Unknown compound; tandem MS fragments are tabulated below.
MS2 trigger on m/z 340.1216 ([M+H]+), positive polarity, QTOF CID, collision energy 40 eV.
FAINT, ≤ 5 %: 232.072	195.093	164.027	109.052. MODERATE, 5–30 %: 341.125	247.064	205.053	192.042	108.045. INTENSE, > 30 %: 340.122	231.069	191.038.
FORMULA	C19H18ClN3O
SMILES	Clc1ccc2nccc(N3CCC(OCc4ccncc4)C3)c2c1
